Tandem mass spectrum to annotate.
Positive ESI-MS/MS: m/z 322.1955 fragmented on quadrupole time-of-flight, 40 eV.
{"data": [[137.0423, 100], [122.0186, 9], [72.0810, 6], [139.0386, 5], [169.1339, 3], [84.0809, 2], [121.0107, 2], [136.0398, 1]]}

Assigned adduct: [M+H]+. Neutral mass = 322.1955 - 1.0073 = 321.1882 Da.
Elemental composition C17H27N3OS (+2.3 ppm, RDBE 6), picked from 19 formulas within 10 ppm.
Fragment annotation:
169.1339 C9H17N2O+, loss of C8H11NS
137.0423 C8H9S+, loss of C9H19N3O
122.0186 C7H6S+, loss of C10H22N3O
72.0810 C4H10N+, loss of C13H18N2OS
Everything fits CCN(C)CC1CCN(C(=O)NCc2ccc(SC)cc2)C1, a C17H27N3OS molecule.
